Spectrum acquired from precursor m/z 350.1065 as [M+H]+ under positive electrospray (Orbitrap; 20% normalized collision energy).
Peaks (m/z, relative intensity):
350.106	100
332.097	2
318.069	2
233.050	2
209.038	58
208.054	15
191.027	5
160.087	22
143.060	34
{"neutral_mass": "349.0997", "precursor_ion": "C18H16N5OS+", "fragments": "208.054 C9H10N3OS+, 160.087 C9H10N3+, 143.060 C9H7N2+", "formula": "C18H15N5OS", "rdbe": "14", "groups": "amide; benzene ring; indole; thiophene; pyrazole", "smiles": "Cc1ccc(-c2cc(C(=O)NN=Cc3c[nH]c4ccccc34)n[nH]2)s1"}
